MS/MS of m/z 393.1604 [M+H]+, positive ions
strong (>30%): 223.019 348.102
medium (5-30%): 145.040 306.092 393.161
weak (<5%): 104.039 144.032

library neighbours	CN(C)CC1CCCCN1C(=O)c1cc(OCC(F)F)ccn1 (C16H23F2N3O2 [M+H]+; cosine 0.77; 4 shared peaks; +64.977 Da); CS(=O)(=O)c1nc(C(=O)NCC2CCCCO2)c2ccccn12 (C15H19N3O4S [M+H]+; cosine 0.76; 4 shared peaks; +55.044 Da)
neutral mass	392.1518
candidate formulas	C10H24Cl2F2N10 (+0.2 ppm), C18H30ClFN2S2 (+2.1 ppm), C18H24N4O4S (+3.3 ppm); 131 CHNOPSFCl formulas within 10 ppm
formula	C18H24N4O4S
smiles	CCNC(=O)CC1CCCCN1C(=O)c1nc(S(C)(=O)=O)n2ccccc12
instrument	Bruker timsTOF Pro 2
collision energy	stepped 20/40/60 eV
ccs	193.4
